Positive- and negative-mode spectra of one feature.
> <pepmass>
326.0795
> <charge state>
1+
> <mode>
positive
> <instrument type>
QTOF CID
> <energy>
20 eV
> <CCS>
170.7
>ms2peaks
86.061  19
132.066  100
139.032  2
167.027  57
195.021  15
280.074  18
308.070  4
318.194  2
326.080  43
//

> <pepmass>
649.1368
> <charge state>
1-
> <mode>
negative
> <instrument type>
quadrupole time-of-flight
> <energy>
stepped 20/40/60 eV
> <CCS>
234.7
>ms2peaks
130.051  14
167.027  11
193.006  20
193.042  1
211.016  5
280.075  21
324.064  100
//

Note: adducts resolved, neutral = 325.0722 from 326.0795 as [M+H]+, 325.0720 from 649.1368 as [2M-H]-.
Top-ranked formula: C15H16ClNO5. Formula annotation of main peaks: from the [M+H]+ precursor, 280.074 C14H15ClNO3+; 195.021 C10H8ClO2+; 167.027 C9H8ClO+; 132.066 C5H10NO3+; 86.061 C4H8NO+. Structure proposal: O=C(O)C1COCCN1C(=O)C1COc2ccc(Cl)cc2C1.
